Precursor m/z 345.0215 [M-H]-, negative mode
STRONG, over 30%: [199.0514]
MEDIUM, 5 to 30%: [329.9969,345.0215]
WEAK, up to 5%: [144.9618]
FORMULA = C17H12Cl2N2O2
FRAGMENTS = 329.9969 C16H8Cl2N2O2-; 199.0514 C11H7N2O2-; 144.9618 C6H3Cl2-
NEUTRAL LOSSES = CH3 (a methyl radical) to 329.9969
NAME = 1-(3,4-dichlorophenyl)-2-[(3-methyl-2-quinoxalinyl)oxy]ethanone
SMILES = Cc1nc2ccccc2nc1OCC(=O)c1ccc(Cl)c(Cl)c1
INSTRUMENT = Orbitrap ID-X
COLLISION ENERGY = NCE 30%
